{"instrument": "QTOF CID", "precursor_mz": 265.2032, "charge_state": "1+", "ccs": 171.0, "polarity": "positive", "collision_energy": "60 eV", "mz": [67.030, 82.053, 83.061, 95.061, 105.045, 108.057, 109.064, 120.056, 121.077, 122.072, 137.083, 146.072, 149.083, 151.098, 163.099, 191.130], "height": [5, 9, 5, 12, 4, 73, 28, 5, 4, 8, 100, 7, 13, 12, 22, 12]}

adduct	[M+H]+
formula	C14H24N4O
name	4-methyl-6-[4-(2-methylpropoxy)piperidin-1-yl]pyrimidin-2-amine
smiles	Cc1cc(N2CCC(OCC(C)C)CC2)nc(N)n1
